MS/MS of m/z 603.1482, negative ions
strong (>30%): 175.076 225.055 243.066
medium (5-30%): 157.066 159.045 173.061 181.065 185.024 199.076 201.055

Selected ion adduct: [M+Cl]-. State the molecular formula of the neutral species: C26H32O14. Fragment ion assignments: 243.066 C14H11O4-, 225.055 C14H9O3-, 201.055 C12H9O3-, 199.076 C13H11O2-, 185.024 C11H5O3-, 181.065 C13H9O-, 173.061 C11H9O2-, 159.045 C10H7O2-. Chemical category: Phenylpropanoids and polyketides > Stilbenes > Stilbene glycosides. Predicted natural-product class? Shikimates and Phenylpropanoids / Stilbenoids / Monomeric stilbenes. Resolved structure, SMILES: OCC1OC(Oc2cc(O)cc(C=Cc3ccc(OC4OC(CO)C(O)C(O)C4O)cc3O)c2)C(O)C(O)C1O. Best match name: Mulberroside A. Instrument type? Orbitrap ID-X. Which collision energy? 60% (normalized).
